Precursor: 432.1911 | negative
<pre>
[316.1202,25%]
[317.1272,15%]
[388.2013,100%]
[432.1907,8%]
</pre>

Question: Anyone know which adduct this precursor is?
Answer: [M-H]-
Question: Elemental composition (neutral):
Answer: C25H27N3O4
Question: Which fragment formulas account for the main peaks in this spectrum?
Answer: 388.2013 C24H26N3O2-, 317.1272 C20H17N2O2-, 316.1202 C20H16N2O2-
Question: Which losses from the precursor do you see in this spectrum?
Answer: CO2 (carbon dioxide) to 388.2013
Question: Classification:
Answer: Alkaloids and derivatives / Camptothecins
Question: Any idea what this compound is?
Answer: Belotecan
Question: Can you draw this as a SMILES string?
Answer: CCC1(O)C(=O)OCc2c1cc1n(c2=O)Cc2c-1nc1ccccc1c2CCNC(C)C
Question: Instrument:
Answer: Orbitrap ID-X
Question: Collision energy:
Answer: stepped or merged NCE 15/20/60
